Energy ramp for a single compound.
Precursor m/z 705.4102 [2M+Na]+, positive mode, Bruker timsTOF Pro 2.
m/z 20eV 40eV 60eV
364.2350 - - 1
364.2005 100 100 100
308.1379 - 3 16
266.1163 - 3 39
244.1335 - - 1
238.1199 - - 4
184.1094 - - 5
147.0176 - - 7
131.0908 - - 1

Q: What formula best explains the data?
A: C20H27N3O2
Q: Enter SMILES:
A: CN(C(=O)CCc1nc(C(C)(C)C)no1)C1CCc2ccccc2C1
